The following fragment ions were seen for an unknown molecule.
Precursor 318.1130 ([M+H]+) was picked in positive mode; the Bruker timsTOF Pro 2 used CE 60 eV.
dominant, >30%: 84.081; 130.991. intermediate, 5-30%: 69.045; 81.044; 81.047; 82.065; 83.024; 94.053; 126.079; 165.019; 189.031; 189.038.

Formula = C12H19N3O5S
Smiles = COCCn1cc(S(=O)(=O)N2CCCCC2C(=O)O)cn1
